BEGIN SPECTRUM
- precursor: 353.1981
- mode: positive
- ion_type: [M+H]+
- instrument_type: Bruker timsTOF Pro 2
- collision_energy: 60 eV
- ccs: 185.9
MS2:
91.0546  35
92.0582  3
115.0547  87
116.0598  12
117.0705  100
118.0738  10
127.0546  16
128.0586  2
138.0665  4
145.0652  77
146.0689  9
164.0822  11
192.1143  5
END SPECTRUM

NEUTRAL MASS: 352.1899
CANDIDATE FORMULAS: C20H24N4O2 (+2.5 ppm), C15H24F4N4O (+6.2 ppm), C17H34ClO3P (-7.3 ppm), C17H25F5N2 (-8.4 ppm); 38 CHNOPSFCl formulas within 10 ppm
FORMULA: C20H24N4O2
SMILES: CC(NC1CCCN(c2nccn(C)c2=O)C1)c1cc2ccccc2o1
